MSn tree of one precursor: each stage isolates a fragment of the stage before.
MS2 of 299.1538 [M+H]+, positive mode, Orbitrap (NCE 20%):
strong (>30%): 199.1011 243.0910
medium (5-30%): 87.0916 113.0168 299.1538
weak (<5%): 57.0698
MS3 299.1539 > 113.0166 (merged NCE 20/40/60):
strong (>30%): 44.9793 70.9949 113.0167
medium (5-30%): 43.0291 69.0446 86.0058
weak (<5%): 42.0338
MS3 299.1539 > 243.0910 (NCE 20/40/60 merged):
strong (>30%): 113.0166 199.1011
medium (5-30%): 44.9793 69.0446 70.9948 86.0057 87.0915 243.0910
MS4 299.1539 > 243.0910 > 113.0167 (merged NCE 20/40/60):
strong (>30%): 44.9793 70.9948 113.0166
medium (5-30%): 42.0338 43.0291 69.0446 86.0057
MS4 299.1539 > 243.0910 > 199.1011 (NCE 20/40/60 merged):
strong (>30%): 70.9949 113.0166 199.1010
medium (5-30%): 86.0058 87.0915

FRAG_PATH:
C13H23N4O2S+ -(C9H18N2O2)-> C4H5N2S+
C13H23N4O2S+ -(C4H8)-> C9H15N4O2S+ -(C5H10N2O2)-> C4H5N2S+
C13H23N4O2S+ -(C4H8)-> C9H15N4O2S+ -(CO2)-> C8H15N4S+
FORMULA	C13H22N4O2S
SMILES	CC(C)(C)OC(=O)N1CCN(Cc2csc(N)n2)CC1
